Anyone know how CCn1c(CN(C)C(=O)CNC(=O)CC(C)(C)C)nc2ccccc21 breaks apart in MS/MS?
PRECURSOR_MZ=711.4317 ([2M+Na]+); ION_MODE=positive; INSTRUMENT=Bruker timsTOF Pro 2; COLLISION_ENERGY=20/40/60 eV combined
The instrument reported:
peak 212.117 I=0.13
peak 367.210 I=1.00
CCS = 253.4
